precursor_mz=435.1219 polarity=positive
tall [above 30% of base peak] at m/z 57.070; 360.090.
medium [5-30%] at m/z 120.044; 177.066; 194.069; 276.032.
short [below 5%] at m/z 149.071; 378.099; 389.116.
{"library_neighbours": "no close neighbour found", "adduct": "[M+H]+", "candidate_formulas": "C20H22N2O7S (-0.3 ppm), C11H19ClF4N10S (+1.5 ppm), C19H23ClF3N2O2P (+2.0 ppm), C13H24F6N2O3S2 (+3.2 ppm); 139 CHNOPSFCl formulas within 5 ppm", "formula": "C20H22N2O7S", "neutral_losses": "C2H5NO2 (glycine) to 360.090", "smiles": "CC(C)(C)C(=O)Oc1ccc(S(=O)(=O)Nc2ccccc2C(=O)NCC(=O)O)cc1", "name": "Sivelestat", "instrument": "Orbitrap ID-X", "collision_energy": "NCE 20%"}
